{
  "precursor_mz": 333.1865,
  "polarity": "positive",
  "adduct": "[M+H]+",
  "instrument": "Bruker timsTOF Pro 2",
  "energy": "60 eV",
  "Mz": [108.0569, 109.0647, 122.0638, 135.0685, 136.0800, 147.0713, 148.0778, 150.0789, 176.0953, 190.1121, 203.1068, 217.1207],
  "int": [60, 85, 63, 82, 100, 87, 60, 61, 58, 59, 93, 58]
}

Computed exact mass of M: 332.1783. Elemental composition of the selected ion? C16H25N6S+. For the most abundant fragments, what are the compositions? 217.1207 C10H13N6+, 109.0647 C5H7N3+, 108.0569 C5H6N3+. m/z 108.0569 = C5H6N3+. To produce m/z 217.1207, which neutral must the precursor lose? C6H12S. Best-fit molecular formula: C16H24N6S. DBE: 8. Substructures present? aniline nitrogen; thioether; pyrazole; pyrimidine. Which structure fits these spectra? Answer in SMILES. CCSC1CCCCN(c2cc(-n3nc(C)cc3N)ncn2)C1.
